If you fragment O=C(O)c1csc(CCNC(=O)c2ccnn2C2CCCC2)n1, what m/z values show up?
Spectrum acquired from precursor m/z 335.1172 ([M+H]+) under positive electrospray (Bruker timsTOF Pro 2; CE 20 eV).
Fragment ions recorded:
# large [> 30 %]
156.012 [C6H6NO2S+]; 267.055 [C10H11N4O3S+]
# medium [5–30 %]
112.051 [C4H6N3O+]; 138.001 [C6H4NOS+]; 249.045 [C10H9N4O2S+]; 335.118 [C15H19N4O3S+]
# small [≤ 5 %]
95.025 [C4H3N2O+]; 112.022 [C5H6NS+]; 205.055 [C9H9N4S+]
Collision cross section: 178.3
